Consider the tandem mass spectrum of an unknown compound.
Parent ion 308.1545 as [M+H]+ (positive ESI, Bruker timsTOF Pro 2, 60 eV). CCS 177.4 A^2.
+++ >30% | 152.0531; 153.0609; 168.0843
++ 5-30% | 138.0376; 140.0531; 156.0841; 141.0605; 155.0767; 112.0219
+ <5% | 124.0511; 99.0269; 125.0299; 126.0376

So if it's [M+H]+, the molecule itself is 308.1545 - 1.0073 = 307.1472 Da.
22 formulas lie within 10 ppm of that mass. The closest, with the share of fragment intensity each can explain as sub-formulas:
C14H21N5OS +1.8 ppm, 100%
C11H22FN5O2S -2.0 ppm, 100%
C12H26N3O2PS -3.6 ppm, 100%
C13H25NO5S +6.1 ppm, 64%
Rather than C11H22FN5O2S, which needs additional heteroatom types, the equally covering C14H21N5OS is selected (+1.8 ppm, RDBE 7).
Assigned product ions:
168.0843 C9H14NS+, loss of C5H8N4O
153.0609 C8H11NS+, loss of C6H11N4O
152.0531 C8H10NS+, loss of C6H12N4O
140.0531 C7H10NS+, loss of C7H12N4O
138.0376 C7H8NS+, loss of C7H14N4O
Taken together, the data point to Cn1cc(NC(=O)NCCc2nc(C(C)(C)C)cs2)cn1 (C14H21N5OS).
